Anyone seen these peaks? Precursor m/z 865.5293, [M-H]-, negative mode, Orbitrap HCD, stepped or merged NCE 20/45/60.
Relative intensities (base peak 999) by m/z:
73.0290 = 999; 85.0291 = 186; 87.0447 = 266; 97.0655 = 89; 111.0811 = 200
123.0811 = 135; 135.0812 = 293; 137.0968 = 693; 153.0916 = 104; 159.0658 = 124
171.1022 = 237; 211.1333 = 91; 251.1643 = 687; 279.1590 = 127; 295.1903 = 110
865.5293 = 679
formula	C47H78O14
rdbe	9
class	Fatty Acyls / Fatty acids and conjugates
name	Dianemycin
smiles	COC1CCC(OC2CC(C3(C)CCC4(CC(O)C(C)C(C(C)C=C(C)C(=O)C(C)CC(C)C(=O)O)O4)O3)OC3(OC(C4OC(O)(CO)C(C)CC4C)CC3C)C2C)OC1C
